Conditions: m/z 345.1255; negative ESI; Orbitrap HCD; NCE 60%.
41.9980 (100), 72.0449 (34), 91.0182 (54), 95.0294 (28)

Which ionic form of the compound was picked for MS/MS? [M-H]-. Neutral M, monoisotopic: 346.1329. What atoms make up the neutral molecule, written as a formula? C18H19FN2O4. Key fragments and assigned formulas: 91.0182 C6H3O-, 72.0449 C3H6NO-, 41.9980 CNO-. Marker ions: 41.9980 = cyanate. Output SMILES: c12ccc(C(C)(O)CNC(=O)NCc3ccc(F)cc3)cc1OCO2.
